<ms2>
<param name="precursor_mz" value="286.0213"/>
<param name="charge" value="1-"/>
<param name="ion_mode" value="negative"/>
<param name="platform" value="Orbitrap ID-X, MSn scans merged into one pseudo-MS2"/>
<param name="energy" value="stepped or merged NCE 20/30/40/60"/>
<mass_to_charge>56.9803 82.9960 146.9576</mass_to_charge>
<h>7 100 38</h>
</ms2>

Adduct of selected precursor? [M-H]-
Neutral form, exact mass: 287.0286
Give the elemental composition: C11H13NO4S2
Please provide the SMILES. C=CCN(CC=C)S(=O)(=O)c1ccsc1C(=O)O
